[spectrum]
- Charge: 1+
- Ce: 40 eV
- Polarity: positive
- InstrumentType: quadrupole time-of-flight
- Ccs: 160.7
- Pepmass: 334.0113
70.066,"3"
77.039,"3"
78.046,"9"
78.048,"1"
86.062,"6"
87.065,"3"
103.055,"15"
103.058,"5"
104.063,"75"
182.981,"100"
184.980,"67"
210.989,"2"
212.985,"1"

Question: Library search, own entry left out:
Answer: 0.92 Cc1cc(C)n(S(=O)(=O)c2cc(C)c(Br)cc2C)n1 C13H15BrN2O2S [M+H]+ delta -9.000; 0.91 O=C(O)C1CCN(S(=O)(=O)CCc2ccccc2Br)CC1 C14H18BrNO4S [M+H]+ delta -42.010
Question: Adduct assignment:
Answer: [M+H]+
Question: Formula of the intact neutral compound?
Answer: C12H16BrNO3S
Question: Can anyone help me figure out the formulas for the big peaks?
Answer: 182.981 C8H8Br+; 104.063 C8H8+; 103.055 C8H7+; 86.062 C4H8NO+; 77.039 C6H5+
Question: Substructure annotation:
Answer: alcohol, sulfonamide, benzene ring, pyrrolidine, aryl bromide
Question: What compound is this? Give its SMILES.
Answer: Cc1cc(Br)cc(C)c1S(=O)(=O)N1CCC(O)C1
